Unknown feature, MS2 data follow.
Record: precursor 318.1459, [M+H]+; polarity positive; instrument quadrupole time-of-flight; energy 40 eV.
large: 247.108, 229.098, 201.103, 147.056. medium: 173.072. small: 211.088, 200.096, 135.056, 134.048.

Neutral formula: C16H19N3O4
Structure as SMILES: CC(OC(=O)C1CCN(c2nc3ccccc3o2)CC1)C(N)=O
State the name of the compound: 1-carbamoylethyl 1-(1,3-benzoxazol-2-yl)piperidine-4-carboxylate
